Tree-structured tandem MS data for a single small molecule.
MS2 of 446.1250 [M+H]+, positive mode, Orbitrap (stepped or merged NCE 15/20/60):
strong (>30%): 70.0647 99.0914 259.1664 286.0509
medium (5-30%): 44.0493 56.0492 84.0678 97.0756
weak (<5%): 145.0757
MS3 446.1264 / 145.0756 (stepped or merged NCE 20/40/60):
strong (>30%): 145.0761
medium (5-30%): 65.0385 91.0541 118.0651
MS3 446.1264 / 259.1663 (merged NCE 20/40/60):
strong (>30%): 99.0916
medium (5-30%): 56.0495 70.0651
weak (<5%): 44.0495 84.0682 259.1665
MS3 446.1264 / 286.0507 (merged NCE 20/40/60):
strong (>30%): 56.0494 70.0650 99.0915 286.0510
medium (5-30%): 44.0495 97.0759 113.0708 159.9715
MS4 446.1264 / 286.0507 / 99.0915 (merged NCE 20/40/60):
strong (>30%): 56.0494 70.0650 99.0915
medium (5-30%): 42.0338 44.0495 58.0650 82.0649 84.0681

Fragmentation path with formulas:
C20H22Cl2N7O+, minus C7H3Cl2NO gives C13H19N6+
C20H22Cl2N7O+, minus C8H8N4 gives C12H14Cl2N3O+, minus C7H3Cl2NO gives C5H11N2+
formula: C20H21Cl2N7O
smiles: Cc1ccc(-n2nnnc2CN2CCN(C(=O)Nc3ccc(Cl)c(Cl)c3)CC2)cc1
